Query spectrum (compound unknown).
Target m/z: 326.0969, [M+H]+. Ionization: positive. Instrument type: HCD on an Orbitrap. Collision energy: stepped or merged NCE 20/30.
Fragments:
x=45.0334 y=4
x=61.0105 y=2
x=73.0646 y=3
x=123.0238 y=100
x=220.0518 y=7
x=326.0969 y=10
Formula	C14H16FN3O3S
Groups	amide, thioether, benzene ring, aryl fluoride
Smiles	CCOCCSc1nnc(CNC(=O)c2ccc(F)cc2)o1
